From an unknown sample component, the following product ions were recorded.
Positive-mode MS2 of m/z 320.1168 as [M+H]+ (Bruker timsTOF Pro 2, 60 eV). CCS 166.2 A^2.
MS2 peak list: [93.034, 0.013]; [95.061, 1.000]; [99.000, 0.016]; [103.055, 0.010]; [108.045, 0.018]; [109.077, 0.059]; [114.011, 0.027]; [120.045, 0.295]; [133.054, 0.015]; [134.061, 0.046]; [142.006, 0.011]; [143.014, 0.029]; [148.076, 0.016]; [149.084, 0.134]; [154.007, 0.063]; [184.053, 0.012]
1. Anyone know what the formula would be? C16H18ClN3O2
2. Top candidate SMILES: CC1CN(C(=O)CCc2cnn(C)c2)c2cccc(Cl)c2O1
3. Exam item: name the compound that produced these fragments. 1-(8-chloro-2-methyl-3,4-dihydro-2H-1,4-benzoxazin-4-yl)-3-(1-methyl-1H-pyrazol-4-yl)propan-1-one
